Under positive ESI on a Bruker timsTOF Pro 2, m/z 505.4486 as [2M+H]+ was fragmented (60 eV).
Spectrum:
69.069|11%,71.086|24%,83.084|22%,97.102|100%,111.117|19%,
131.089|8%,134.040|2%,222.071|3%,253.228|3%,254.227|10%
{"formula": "C15H28N2O", "smiles": "C1CC1NC(=O)NC1CCC(C(C)(C)CC)CC1"}
